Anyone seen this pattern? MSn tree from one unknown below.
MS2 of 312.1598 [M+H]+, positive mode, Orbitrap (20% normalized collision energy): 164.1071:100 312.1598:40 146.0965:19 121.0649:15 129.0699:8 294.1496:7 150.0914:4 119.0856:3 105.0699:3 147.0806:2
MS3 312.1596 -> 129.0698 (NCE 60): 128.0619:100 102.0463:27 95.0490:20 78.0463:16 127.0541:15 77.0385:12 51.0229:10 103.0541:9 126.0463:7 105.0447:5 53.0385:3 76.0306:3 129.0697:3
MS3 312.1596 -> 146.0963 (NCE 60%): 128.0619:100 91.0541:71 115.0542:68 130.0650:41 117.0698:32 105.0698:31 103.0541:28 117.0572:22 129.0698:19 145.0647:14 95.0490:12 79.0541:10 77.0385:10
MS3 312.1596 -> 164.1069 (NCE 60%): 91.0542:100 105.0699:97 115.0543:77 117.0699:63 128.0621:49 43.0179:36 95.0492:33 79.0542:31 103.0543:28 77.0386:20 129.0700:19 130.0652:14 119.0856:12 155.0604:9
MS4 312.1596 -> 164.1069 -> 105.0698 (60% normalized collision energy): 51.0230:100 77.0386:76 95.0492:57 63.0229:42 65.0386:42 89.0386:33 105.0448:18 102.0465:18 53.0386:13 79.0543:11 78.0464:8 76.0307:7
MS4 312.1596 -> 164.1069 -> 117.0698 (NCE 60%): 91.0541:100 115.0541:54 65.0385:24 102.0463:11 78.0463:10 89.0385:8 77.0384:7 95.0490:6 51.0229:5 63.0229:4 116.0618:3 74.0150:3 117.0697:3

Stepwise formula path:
C19H22NO3+ -(C9H13NO3)-> C10H9+
C19H22NO3+ -(C9H10O3)-> C10H12N+
C19H22NO3+ -(C9H8O2)-> C10H14NO+ -(C2H5NO)-> C8H9+
C19H22NO3+ -(C9H8O2)-> C10H14NO+ -(CH5NO)-> C9H9+
{"formula": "C19H21NO3", "smiles": "COc1ccc(CC(=O)NCC2Cc3ccccc3CO2)cc1"}
